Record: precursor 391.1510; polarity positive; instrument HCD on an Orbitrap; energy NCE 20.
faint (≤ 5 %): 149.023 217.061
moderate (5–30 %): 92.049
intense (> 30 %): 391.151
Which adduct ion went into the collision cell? [M+H]+
Neutral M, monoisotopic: 390.1440
Which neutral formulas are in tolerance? C16H23FN2O8 (-0.3 ppm), C20H18N6O3 (-0.8 ppm), C11H20FN10O3P (-1.1 ppm); 72 CHNOPSFCl formulas within 5 ppm
So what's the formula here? C20H18N6O3
Precursor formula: C20H19N6O3+
Loss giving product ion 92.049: C14H13N5O3
Best-matching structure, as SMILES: CCn1c(=O)[nH]c2cc(C(=O)Nc3cnn(Cc4cccnc4)c3)ccc2c1=O
